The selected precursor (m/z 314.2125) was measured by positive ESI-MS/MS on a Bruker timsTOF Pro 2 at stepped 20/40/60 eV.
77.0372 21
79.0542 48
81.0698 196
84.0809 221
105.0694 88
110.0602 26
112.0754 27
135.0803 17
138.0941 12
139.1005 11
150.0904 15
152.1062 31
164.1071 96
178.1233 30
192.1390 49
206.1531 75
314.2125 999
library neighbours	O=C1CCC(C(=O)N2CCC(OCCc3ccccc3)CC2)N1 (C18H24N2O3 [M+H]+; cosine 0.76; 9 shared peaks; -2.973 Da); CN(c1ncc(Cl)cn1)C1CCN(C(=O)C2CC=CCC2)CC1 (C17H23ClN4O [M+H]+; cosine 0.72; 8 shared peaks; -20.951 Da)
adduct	[M+H-NH3]+
neutral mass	330.2307
formula	C20H30N2O2
name	3-[4-(2,6-dimethylphenoxy)piperidine-1-carbonyl]cyclohexan-1-amine
smiles	Cc1cccc(C)c1OC1CCN(C(=O)C2CCCC(N)C2)CC1
